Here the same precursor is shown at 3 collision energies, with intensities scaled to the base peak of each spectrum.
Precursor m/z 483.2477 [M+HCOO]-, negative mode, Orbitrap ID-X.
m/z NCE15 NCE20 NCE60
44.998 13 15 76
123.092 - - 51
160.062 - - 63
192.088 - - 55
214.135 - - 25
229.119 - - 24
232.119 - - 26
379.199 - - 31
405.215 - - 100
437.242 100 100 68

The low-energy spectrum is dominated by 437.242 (C22H29N8O2-), the high-energy spectrum by 405.215 (C21H25N8O-).
Fragments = 437.242 C22H29N8O2-, 405.215 C21H25N8O-, 379.199 C19H23N8O-, 232.119 C11H14N5O-, 214.135 C13H16N3-
Formula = C22H30N8O2
Smiles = [nH]1nc(C(=O)N2CC3CN(c4ncnc5c4ncn5CCOC)CC3C2)cc1C(C)(C)C
